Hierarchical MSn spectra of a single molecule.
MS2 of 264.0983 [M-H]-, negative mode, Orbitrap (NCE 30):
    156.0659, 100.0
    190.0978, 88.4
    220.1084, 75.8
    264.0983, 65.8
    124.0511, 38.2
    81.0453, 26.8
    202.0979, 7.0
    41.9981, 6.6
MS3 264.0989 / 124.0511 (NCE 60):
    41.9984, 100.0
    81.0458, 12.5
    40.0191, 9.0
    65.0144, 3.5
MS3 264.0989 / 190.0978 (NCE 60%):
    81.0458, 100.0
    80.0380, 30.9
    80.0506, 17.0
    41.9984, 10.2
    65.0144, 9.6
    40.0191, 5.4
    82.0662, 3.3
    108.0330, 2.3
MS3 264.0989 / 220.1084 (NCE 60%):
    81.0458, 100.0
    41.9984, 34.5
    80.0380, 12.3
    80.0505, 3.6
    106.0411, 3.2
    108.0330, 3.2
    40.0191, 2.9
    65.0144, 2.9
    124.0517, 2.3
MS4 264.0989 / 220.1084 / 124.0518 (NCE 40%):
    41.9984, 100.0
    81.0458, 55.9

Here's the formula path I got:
C12H14N3O4-, minus C7H8O3 gives C5H6N3O-
C12H14N3O4-, minus C2H2O3 gives C10H12N3O-
C12H14N3O4-, minus CO2 gives C11H14N3O2-, minus C6H8O gives C5H6N3O-
Formula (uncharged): C12H15N3O4
In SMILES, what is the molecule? Cc1nc(C(=O)N2CC3COCC3(C(=O)O)C2)c[nH]1
Annotated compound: rac-(3aR,6aR)-5-(2-methyl-1H-imidazole-4-carbonyl)-hexahydro-1H-furo[3,4-c]pyrrole-3a-carboxylic acid
